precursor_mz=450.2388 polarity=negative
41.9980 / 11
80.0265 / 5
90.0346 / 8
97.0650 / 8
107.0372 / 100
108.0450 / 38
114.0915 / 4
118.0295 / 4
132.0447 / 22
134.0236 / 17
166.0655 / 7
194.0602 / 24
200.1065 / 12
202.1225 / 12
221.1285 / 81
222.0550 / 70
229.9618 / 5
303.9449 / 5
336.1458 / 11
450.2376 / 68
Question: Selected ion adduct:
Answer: [M-H]-
Question: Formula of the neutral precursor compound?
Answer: C26H33N3O4
Question: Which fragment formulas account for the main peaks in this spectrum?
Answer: 221.1285 C12H17N2O2-; 194.0602 C13H8NO-; 132.0447 C8H6NO-; 108.0450 C6H6NO-; 107.0372 C6H5NO-
Question: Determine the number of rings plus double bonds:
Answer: 12
Question: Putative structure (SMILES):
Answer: CCC(C)C(C(=O)Nc1cccc(OCCN2CCOCC2)c1)N1Cc2ccccc2C1=O
Question: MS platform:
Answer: Orbitrap ID-X, MSn scans merged into one pseudo-MS2
Question: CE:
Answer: merged NCE 20/40/45/60
